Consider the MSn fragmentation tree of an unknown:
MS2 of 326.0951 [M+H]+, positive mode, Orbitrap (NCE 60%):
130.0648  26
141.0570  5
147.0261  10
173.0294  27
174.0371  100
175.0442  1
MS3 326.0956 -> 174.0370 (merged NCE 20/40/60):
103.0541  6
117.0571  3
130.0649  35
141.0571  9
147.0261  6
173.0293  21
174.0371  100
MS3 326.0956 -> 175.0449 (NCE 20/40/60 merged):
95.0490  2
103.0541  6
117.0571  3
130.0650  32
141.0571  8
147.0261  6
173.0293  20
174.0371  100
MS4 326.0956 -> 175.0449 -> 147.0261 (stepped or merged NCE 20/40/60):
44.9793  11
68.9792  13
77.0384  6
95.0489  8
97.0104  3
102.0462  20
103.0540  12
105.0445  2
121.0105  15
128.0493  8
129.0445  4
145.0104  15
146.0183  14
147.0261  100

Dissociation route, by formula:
C17H16N3O2S+ -(C7H8N2O2)-> C10H8NS+
C17H16N3O2S+ -(C7H7N2O2)-> C10H9NS+ -(CH2N)-> C9H7S+
- So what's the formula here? C17H15N3O2S
- Putative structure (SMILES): O=C(NCc1cccnc1-c1cccs1)c1cc(C2CC2)on1
